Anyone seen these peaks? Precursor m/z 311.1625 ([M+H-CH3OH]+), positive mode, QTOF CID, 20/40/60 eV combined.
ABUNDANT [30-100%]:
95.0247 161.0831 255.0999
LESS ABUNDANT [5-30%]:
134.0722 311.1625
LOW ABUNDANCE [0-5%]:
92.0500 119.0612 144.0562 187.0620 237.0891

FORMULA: C17H22N6O2
SMILES: COCc1n[nH]c(C2CN(C(=O)c3nccnc3C)CC2C2CC2)n1
NAME: 2-[(3R,4R)-3-cyclopropyl-4-[3-(methoxymethyl)-1H-1,2,4-triazol-5-yl]pyrrolidine-1-carbonyl]-3-methylpyrazine
